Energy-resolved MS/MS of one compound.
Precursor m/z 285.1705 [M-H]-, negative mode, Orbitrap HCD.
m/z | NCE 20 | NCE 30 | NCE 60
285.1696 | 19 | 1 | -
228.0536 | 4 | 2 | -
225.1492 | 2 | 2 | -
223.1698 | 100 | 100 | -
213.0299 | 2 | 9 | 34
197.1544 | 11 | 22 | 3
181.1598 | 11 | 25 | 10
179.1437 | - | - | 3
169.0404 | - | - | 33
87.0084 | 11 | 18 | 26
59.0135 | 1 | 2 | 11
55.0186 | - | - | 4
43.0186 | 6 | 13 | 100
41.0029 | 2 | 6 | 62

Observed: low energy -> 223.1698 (C14H23O2-) base peak; high energy -> 43.0186 (C2H3O-) base peak.
{"fragments": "223.1698 C14H23O2-, 197.1544 C12H21O2-, 181.1598 C12H21O-, 87.0084 C3H3O3-, 59.0135 C2H3O2-, 43.0186 C2H3O-, 41.0029 C2HO-", "formula": "C15H26O5", "smiles": "C=CCCCCCCCCC(C(=O)O)C(O)CC(=O)O"}
